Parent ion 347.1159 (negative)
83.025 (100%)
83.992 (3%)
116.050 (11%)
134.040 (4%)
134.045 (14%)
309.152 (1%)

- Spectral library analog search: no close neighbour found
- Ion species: [M-H]-
- Theoretical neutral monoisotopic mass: 348.1234
- Provide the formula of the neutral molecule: C16H17FN4O4
- Can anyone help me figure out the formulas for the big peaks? 134.040 C8H5FN-, 83.025 C3H3N2O-
- In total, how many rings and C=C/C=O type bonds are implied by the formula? 10
- Structure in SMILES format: Cc1nc(C(NC(=O)CN2CCOCC2=O)c2ccccc2F)no1
- MS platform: Bruker timsTOF Pro 2
- Collision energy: 60 eV
- Collision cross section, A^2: 189.1
